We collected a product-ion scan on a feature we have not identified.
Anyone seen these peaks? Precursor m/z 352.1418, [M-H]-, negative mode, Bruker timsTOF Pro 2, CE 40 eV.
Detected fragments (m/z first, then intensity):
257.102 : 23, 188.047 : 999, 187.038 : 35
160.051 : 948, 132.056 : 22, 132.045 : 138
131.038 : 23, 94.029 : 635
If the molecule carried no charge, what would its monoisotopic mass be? 353.1488. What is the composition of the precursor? C18H18N5O3-. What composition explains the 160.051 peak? C8H6N3O-. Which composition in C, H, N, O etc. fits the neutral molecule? C18H19N5O3. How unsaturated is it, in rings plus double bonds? 12. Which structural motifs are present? amide; pyridine; pyrrolidine; pyrazole; pyrimidine. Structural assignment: C1C(Oc2ccncc2)CCN1C(=O)Cc1c(C)[nH]c2ccnn2c1=O.
